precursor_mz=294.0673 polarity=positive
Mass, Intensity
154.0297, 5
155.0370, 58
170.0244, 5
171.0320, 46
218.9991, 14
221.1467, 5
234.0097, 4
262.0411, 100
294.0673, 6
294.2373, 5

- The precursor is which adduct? [M+H]+
- Formulas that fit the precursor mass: C10H16ClN3O3S (-0.2 ppm), C9H16N3O4PS (+0.4 ppm), C10H14Cl2FN5 (-3.4 ppm), C11H8F5N3O (+4.3 ppm); 24 CHNOPSFCl formulas within 5 ppm
- Composition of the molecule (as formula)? C10H16ClN3O3S
- Annotated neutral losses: CH4O (methanol) to 262.0411
- Functional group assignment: methoxy, sulfonamide, pyridine, aryl chloride
- Give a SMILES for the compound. CCNc1ncc(S(=O)(=O)NCCOC)cc1Cl
- Which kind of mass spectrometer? Orbitrap ID-X
- CE: 30% (normalized)
